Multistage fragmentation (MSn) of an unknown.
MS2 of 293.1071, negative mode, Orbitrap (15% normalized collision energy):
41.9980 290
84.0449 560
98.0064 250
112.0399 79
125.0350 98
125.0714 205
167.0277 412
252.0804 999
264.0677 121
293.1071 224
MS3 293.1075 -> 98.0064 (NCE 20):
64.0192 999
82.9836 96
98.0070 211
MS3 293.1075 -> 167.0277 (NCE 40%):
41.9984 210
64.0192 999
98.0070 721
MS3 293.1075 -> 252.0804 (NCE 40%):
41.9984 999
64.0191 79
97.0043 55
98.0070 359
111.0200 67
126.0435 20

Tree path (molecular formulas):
C13H17N4O2S- -(C9H13N3O2)-> C4H4NS-
C13H17N4O2S- -(C6H10N2O)-> C7H7N2OS-
C13H17N4O2S- -(C2H3N)-> C11H14N3O2S-
adduct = [M-H]-
formula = C13H18N4O2S
smiles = CCc1onc(C)c1NC(=O)NC(C)c1ncc(C)s1
